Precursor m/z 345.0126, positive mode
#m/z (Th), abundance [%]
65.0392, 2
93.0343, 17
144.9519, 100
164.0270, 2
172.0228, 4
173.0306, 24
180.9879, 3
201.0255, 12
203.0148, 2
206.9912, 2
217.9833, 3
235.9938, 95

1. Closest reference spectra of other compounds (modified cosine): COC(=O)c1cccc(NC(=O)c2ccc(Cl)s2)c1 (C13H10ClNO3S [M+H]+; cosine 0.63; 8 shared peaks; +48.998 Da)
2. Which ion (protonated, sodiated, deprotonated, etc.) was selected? [M+H]+
3. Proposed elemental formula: C13H13ClN2O3S2
4. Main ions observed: 235.9938 C11H7ClNOS+; 172.0228 C10H6NS+
5. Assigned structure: S(=O)(=O)(c1ccc(NC(=O)c2cc(Cl)cs2)cc1)N(C)C
6. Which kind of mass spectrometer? Bruker timsTOF Pro 2
7. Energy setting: 40 eV
8. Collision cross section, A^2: 182.5
